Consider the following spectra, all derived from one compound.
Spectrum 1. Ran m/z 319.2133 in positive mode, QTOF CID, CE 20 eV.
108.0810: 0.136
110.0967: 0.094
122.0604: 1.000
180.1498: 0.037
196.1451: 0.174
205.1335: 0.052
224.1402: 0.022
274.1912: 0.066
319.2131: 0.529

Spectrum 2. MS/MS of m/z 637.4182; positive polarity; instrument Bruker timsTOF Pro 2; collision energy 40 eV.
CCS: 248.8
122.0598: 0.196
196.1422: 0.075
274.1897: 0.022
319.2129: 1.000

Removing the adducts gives 318.2060 from 319.2133 as [M+H]+, 318.2055 from 637.4182 as [2M+H]+.
formula: C17H26N4O2
fragments: from the [M+H]+ precursor, 274.1912 C16H24N3O+; 196.1451 C10H18N3O+; 122.0604 C7H8NO+; 110.0967 C7H12N+; 108.0810 C7H10N+
smiles: NC(=O)C1CCCN1C1CCN(C(=O)c2ccc(C)n2C)CC1
